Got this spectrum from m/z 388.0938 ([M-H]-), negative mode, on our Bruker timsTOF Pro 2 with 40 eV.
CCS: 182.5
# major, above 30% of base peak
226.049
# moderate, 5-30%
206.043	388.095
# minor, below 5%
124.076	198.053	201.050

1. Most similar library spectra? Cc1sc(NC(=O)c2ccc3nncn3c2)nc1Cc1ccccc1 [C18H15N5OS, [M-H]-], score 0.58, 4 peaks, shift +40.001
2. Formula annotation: C18H19ClF3NO3
3. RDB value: 8
4. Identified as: 2-(1-{1-[2-chloro-5-(trifluoromethyl)phenyl]cyclopropanecarbonyl}piperidin-4-yl)acetic acid
5. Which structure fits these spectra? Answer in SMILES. O=C(O)CC1CCN(C(=O)C2(c3cc(C(F)(F)F)ccc3Cl)CC2)CC1
